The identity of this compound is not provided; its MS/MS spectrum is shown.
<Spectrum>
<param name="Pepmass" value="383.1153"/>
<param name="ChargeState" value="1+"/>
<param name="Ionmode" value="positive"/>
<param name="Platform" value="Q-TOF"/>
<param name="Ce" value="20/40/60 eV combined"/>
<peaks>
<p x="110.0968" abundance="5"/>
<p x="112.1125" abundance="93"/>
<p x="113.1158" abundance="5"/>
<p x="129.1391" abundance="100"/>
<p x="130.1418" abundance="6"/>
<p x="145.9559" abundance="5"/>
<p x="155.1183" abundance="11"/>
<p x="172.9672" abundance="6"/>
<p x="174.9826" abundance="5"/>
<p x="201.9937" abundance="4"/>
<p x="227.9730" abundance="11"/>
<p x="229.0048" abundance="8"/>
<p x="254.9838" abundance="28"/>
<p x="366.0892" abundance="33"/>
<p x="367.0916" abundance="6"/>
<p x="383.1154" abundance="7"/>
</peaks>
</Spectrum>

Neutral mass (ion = [M+H]+): 383.1153 - 1.0073 = 382.1080 Da.
My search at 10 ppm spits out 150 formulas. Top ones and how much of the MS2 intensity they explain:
C20H19N2O4P -0.6 ppm, 91%
C13H23ClN4O5S +0.7 ppm, 95%
C12H23N4O6PS +1.1 ppm, 93%
C16H20Cl2N6O +1.2 ppm, 95%
C15H20ClN6O2P +1.7 ppm, 95%
Coverage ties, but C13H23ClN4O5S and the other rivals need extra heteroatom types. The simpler C16H20Cl2N6O is right (+1.2 ppm; RDBE 9).
Which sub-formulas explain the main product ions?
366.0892 C16H18Cl2N5O+, loss of ammonia (H3N)
254.9838 C9H5Cl2N4O+, loss of C7H16N2
155.1183 C8H15N2O+, loss of C8H6Cl2N4
129.1391 C7H17N2+, loss of C9H4Cl2N4O
112.1125 C7H14N+, loss of C9H7Cl2N5O
Everything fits c1(NC(=O)N2CCCC(C)C2CN)cnn(-c2ncc(Cl)cc2Cl)c1, a C16H20Cl2N6O molecule.
